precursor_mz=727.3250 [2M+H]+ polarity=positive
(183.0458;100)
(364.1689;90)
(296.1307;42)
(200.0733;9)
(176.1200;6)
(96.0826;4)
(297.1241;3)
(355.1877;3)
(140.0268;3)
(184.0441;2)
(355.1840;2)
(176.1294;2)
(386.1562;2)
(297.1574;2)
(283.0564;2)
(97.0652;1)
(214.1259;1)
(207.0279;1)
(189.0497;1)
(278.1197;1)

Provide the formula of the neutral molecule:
C18H22FN3O4
Annotated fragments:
183.0458 C9H8FO3+, 96.0826 C6H10N+
Structure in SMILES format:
COc1ccc(F)c(C(=O)NC2CC(Cn3ccnc3)CC2O)c1OC
Which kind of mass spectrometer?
Bruker timsTOF Pro 2
CE:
60 eV
CCS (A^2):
257.6
